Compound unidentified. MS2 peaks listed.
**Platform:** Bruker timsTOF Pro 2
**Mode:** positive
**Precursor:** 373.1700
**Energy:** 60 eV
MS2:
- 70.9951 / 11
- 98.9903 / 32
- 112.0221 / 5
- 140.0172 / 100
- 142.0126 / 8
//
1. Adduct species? [M+H]+
2. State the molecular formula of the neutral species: C19H24N4O2S
3. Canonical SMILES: CC(=O)N1CCN(Cc2ccc(NC(=O)c3nc(C)sc3C)cc2)CC1
